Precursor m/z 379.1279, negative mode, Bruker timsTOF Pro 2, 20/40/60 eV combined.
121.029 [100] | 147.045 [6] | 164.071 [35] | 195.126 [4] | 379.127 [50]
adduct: [M-H]-
formula: C19H19F3N2O3
fragments: 164.071 C9H10NO2-; 147.045 C9H7O2-; 121.029 C7H5O2-
rdbe: 10
name: 8-hydroxy-N-{2-[4-(trifluoromethyl)phenyl]ethyl}-2,3,4,5-tetrahydro-1,4-benzoxazepine-4-carboxamide
smiles: c1cc(C(F)(F)F)ccc1CCNC(=O)N1CCOc2cc(O)ccc2C1
